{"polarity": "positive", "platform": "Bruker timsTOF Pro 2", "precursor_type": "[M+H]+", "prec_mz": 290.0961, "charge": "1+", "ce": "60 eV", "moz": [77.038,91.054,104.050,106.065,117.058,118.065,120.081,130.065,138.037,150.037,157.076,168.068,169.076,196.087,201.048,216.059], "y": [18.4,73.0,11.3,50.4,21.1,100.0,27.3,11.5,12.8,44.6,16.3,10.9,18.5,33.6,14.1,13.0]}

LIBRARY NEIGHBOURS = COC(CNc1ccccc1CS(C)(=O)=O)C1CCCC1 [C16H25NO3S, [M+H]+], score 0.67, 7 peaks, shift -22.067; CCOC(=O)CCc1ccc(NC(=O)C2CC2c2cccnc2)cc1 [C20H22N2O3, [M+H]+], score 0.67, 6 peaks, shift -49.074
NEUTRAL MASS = 289.0885
FORMULA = C14H15N3O2S
FRAGMENTS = 118.065 C8H8N+; 106.065 C7H8N+; 91.054 C7H7+
GROUPS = amide; methoxy; benzene ring; pyrimidine
SMILES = COCC(=O)Nc1ccc(Sc2ncccn2)cc1C
